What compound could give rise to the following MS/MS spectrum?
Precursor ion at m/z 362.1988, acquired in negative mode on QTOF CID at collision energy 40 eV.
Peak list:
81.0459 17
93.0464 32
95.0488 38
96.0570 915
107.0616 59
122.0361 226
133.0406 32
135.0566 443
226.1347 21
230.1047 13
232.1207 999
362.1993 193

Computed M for [M-H]-: 362.1988 + 1.0073 = 363.2061
Got 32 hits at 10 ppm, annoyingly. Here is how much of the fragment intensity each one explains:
C13H27ClFN9 -0.3 ppm, 74%
C21H25N5O +0.5 ppm, 99%
C13H29N7O3S +2.3 ppm, 63%
C18H26FN5O2 -2.7 ppm, 99%
C18H29N5OS -8.8 ppm, 99%
Rather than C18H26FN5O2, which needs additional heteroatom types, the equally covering C21H25N5O is selected (+0.5 ppm, RDBE 12).
Fragment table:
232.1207 C11H14N5O-, loss of C10H10
135.0566 C7H7N2O-, loss of C14H17N3
133.0406 C7H5N2O-, loss of C14H19N3
122.0361 C5H4N3O-, loss of C16H20N2
107.0616 C6H7N2-, loss of C15H17N3O
96.0570 C4H6N3-, loss of C17H18N2O
93.0464 C5H5N2-, loss of C16H19N3O
Fragments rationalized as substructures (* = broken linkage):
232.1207 *n1ncc(C)c1NC(=O)CCc1cncn1C
135.0566 *C(=O)CCc1cncn1C
122.0361 *C(=O)Nc1c(C)cnn1*
107.0616 *CCc1cncn1C
Pretty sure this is Cc1cnn(C2CCCc3ccccc32)c1NC(=O)CCc1cncn1C - formula checks out as C21H25N5O.
